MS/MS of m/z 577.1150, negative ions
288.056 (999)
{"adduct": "[2M-H]-", "formula": "C11H15NO6S", "fragments": "288.056 C11H14NO6S-", "instrument": "Bruker timsTOF Pro 2", "collision_energy": "20 eV", "ccs": "224.2"}
